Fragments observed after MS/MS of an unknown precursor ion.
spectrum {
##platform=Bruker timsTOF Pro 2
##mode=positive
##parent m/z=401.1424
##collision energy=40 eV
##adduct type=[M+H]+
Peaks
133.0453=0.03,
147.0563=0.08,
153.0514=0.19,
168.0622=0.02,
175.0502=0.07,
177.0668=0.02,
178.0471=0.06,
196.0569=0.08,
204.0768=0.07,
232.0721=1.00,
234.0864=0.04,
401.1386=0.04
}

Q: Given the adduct [M+H]+, what is the neutral mass? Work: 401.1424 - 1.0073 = 400.1351 Da.
Filtering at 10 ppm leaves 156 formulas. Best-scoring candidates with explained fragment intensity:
C20H18F2N4O3 +1.1 ppm, 100%
C15H16N10O4 -1.2 ppm, 100%
C14H20N6O8 +2.2 ppm, 100%
Coverage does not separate C20H18F2N4O3 from C15H16N10O4; the formula is C20H18F2N4O3 (+1.1 ppm, RDBE 13).
What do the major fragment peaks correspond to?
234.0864 C11H12N3O3+, loss of C9H7F2N
232.0721 C11H10N3O3+, loss of C9H9F2N
204.0768 C10H10N3O2+, loss of C10H9F2NO
196.0569 C10H8F2NO+, loss of C10H11N3O2
178.0471 C10H6F2N+, loss of C10H13N3O3
175.0502 C9H7N2O2+, loss of C11H12F2N2O
153.0514 C9H7F2+, loss of C11H12N4O3
Bond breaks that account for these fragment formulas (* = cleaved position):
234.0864 *C(=O)c1cnc2c(c1C)c(=O)n(C)c(=O)n2C
232.0721 *C(=O)c1cnc2c(c1C)c(=O)n(C)c(=O)n2C
204.0768 *c1cnc2c(c1C)c(=O)n(C)c(=O)n2C
196.0569 *C(=O)N1CCc2c(F)ccc(F)c2C1
Result: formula C20H18F2N4O3, SMILES Cc1c(C(=O)N2CCc3c(F)ccc(F)c3C2)cnc2c1c(=O)n(C)c(=O)n2C
